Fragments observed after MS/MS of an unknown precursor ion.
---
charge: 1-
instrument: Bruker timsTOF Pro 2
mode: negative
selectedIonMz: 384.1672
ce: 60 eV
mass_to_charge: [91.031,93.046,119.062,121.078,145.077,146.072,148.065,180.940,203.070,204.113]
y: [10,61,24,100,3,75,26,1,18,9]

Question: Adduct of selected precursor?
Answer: [M+HCOO]-
Question: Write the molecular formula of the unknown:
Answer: C18H21N5O2
Question: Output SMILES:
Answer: O=C(NC1CCCN(c2cccnc2)C1=O)c1[nH]nc2c1CCCC2
